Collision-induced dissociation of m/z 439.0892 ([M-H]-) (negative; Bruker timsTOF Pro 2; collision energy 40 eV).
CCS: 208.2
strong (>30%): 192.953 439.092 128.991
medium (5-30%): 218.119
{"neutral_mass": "440.0973", "formula": "C20H22ClFN2O4S", "precursor_ion": "C20H21ClFN2O4S-", "fragments": "192.953 C6H3ClFO2S-, 128.991 C6H3ClF-", "rdbe": "10", "groups": "amide; sulfonamide; benzene ring; aryl fluoride; aryl chloride", "smiles": "O=C(NCC1CCCCO1)c1ccc(CNS(=O)(=O)c2ccc(F)c(Cl)c2)cc1", "name": "4-[(3-chloro-4-fluorobenzenesulfonamido)methyl]-N-[(oxan-2-yl)methyl]benzamide"}
